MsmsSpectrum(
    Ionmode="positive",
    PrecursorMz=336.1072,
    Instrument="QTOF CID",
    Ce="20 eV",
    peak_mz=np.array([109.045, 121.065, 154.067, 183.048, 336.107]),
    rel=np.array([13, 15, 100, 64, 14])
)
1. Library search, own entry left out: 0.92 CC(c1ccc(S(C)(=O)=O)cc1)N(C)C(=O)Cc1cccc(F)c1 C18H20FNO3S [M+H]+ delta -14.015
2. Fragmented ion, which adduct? [M+H]+
3. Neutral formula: C17H18FNO3S
4. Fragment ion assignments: 183.048 C9H11O2S+, 154.067 C8H9FNO+, 121.065 C8H9O+
5. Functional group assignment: amide; sulfone; benzene ring; aryl fluoride
6. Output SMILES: CC(NC(=O)Cc1cccc(F)c1)c1ccc(S(C)(=O)=O)cc1
7. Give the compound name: 2-(3-fluorophenyl)-N-[1-(4-methanesulfonylphenyl)ethyl]acetamide
